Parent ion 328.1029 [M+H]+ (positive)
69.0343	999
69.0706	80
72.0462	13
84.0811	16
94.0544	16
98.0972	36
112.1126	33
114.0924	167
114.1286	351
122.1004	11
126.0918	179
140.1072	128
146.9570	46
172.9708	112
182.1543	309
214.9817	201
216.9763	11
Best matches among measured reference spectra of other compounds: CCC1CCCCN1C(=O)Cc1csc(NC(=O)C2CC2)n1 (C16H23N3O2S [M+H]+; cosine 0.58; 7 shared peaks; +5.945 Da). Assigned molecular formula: C14H22BrN3O. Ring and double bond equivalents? 5. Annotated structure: CCN(CCC1CC1)C(=O)CC(C)n1cc(Br)cn1. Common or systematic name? 3-(4-bromo-1H-pyrazol-1-yl)-N-(2-cyclopropylethyl)-N-ethylbutanamide. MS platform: Bruker timsTOF Pro 2. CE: 40 eV. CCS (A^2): 171.1.
